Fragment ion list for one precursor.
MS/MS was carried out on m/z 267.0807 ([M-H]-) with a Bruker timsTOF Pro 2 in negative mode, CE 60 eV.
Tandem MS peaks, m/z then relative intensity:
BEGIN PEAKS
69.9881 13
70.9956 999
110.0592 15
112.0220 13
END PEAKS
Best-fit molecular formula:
C12H16N2O3S
Identify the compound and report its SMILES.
Cc1nc(C)c(C(=O)NC2(C(=O)O)CCCC2)s1
